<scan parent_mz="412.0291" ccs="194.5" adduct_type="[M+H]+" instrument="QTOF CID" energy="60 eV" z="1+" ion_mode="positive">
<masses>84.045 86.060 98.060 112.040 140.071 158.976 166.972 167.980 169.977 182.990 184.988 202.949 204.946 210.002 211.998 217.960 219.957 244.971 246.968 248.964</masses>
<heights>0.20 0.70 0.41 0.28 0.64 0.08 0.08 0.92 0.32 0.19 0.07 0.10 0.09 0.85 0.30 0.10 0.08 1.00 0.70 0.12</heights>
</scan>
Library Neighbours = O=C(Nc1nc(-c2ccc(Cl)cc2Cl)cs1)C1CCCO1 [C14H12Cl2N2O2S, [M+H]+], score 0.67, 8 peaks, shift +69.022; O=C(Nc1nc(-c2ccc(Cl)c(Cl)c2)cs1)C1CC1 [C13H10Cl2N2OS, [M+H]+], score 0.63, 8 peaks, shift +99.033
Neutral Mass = 411.0211
Formula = C17H15Cl2N3O3S
Fragments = 244.971 C9H7Cl2N2S+, 140.071 C7H10NO2+, 86.060 C4H8NO+
Rdbe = 11
Smiles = c1cc(Cl)cc(-c2csc(NC(=O)CCCN3C(=O)CCC3=O)n2)c1Cl
Name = N-[4-(2,5-dichlorophenyl)-1,3-thiazol-2-yl]-4-(2,5-dioxopyrrolidin-1-yl)butanamide
